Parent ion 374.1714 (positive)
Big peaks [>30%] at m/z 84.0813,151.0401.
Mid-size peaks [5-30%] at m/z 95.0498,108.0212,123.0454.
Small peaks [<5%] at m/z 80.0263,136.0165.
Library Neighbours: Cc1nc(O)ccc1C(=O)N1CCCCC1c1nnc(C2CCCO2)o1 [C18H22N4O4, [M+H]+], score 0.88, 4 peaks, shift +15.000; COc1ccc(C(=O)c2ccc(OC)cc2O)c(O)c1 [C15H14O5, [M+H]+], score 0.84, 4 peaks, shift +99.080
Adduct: [M+H]+
Neutral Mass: 373.1638
Candidate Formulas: C19H23N3O5 (+0.9 ppm), C10H22F3N9OS (+5.7 ppm), C14H21F2N7O3 (-8.8 ppm), C21H25FNO2P (+9.2 ppm); 76 CHNOPSFCl formulas within 10 ppm
Formula: C19H23N3O5
Smiles: Oc1cc(OC)ccc1C(=O)N1CCCCC1c1nnc(C2CCCO2)o1
Instrument: Bruker timsTOF Pro 2
Collision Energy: 60 eV
Ccs: 191.4
